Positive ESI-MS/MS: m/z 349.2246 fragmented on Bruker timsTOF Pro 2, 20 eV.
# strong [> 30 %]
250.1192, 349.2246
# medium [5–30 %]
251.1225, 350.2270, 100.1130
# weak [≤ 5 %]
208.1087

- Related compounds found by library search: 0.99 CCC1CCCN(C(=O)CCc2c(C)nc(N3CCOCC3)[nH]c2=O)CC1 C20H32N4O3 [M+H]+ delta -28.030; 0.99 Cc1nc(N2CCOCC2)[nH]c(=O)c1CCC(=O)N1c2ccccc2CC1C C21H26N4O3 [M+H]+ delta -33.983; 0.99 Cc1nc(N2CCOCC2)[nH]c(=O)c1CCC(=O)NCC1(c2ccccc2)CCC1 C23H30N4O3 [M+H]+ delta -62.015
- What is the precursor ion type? [M+H]+
- Neutral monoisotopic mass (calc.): 348.2161
- Formula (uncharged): C18H28N4O3
- Which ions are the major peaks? 250.1192 C12H16N3O3+, 208.1087 C10H14N3O2+, 100.1130 C6H14N+
- Contained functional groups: amide, morpholine, pyrrolidine, pyrimidine
- Translate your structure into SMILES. Cc1nc(N2CCOCC2)[nH]c(=O)c1CCC(=O)N1CCCC1(C)C
